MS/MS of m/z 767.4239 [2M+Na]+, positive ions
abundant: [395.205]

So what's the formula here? C20H28N4O3. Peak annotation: 395.205 C20H28N4NaO3+. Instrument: Bruker timsTOF Pro 2. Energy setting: 40 eV. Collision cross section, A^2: 285.5.
